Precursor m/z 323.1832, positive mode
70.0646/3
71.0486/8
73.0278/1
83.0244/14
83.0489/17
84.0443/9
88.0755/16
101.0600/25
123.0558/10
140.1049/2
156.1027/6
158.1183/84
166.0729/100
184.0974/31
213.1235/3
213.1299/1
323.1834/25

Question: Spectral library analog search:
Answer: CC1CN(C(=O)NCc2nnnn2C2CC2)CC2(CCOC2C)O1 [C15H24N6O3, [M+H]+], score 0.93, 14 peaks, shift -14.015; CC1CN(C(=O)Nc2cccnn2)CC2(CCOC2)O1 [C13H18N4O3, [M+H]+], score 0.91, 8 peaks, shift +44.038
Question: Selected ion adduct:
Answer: [M+H]+
Question: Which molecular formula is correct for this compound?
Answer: C14H22N6O3
Question: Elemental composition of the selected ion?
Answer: C14H23N6O3+
Question: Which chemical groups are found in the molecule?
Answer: urea; morpholine
Question: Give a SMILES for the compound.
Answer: CC1CN(C(=O)NCc2nnnn2C2CC2)CC2(CCOC2)O1
Question: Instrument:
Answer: Bruker timsTOF Pro 2
Question: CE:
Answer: stepped 20/40/60 eV
Question: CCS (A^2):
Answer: 179.4
